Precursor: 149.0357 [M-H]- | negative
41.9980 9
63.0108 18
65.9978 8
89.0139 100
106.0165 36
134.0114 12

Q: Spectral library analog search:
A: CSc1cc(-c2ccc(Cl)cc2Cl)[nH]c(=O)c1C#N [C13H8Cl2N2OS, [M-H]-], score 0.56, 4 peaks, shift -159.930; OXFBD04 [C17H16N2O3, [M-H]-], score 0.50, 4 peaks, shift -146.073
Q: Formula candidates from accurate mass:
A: C7H6N2O2 (+0.3 ppm)
Q: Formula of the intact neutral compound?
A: C7H6N2O2
Q: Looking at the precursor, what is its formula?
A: C7H5N2O2-
Q: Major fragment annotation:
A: 89.0139 C5HN2-; 63.0108 C4HN-; 41.9980 CNO-
Q: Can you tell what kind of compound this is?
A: Organoheterocyclic compounds / Pyridines and derivatives
Q: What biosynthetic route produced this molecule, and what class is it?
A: Alkaloids / Nicotinic acid alkaloids / Pyridine alkaloids
Q: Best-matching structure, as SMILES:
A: N#Cc1c(OC)cc[nH]c1=O
Q: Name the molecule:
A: 3-Pyridinecarbonitrile, 1,2-dihydro-4-methoxy-2-oxo-
Q: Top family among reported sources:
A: Euphorbiaceae
Q: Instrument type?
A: Orbitrap ID-X
Q: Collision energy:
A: 60% (normalized)
